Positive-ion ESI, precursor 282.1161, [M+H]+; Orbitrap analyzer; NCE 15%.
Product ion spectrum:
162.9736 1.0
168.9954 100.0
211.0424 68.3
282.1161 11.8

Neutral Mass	281.1086
Candidate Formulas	C14H19NO3S (+0.9 ppm), C12H21F2NS2 (+1.7 ppm), C9H14F3N5O2 (-4.0 ppm); 11 CHNOPSFCl formulas within 5 ppm
Formula	C14H19NO3S
Fragments	211.0424 C10H11O3S+; 168.9954 C7H5O3S+
Smiles	CC(C)S(=O)(=O)c1ccccc1C(=O)NC1CCC1
